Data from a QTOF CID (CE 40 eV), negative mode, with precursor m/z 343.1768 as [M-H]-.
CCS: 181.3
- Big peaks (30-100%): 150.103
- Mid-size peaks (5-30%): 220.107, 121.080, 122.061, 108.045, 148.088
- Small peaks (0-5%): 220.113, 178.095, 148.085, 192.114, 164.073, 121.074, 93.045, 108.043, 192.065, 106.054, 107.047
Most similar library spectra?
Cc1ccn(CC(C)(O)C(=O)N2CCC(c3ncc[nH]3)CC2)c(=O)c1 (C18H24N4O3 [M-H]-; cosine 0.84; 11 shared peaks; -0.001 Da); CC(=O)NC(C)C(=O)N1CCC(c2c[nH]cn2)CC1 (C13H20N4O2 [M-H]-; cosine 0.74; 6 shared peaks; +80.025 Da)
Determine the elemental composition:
C18H24N4O3
Elemental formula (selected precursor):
C18H23N4O3-
Count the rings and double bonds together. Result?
9
Which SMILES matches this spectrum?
Cc1ccn(CC(C)(O)C(=O)N2CCC(c3c[nH]cn3)CC2)c(=O)c1
